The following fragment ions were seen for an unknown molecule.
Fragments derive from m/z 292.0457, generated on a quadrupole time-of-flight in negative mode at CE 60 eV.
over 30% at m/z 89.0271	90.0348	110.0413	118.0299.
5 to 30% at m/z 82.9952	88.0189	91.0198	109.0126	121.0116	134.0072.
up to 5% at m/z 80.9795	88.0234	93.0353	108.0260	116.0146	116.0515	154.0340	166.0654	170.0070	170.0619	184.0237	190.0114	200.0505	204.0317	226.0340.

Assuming [M-H]-, subtracting the adduct gives 292.0457 + 1.0073 = 293.0530 Da for the neutral.
50 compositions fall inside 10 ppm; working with C14H12FNO3S (+2.7 ppm; RDBE 9).
The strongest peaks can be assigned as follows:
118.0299 C7H4NO-, loss of C7H7FO2S
110.0413 C6H5FN-, loss of C8H6O3S
90.0348 C6H4N-, loss of C8H7FO3S
89.0271 C6H3N-, loss of C8H8FO3S
88.0189 C6H2N-, loss of C8H9FO3S
Cleavage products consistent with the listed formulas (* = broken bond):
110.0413 *Nc1cc(*)ccc1F
Spectrum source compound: CC(C(=O)Nc1cc(C(=O)O)ccc1F)c1ccsc1, C14H12FNO3S.
